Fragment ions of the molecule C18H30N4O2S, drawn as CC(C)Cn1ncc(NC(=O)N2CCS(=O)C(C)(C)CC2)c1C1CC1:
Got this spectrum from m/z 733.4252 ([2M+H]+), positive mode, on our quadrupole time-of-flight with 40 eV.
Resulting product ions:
207.126 3 C10H15N4O+
206.130 84 C11H16N3O+
162.095 100 C7H16NOS+
106.032 8 C3H8NOS+
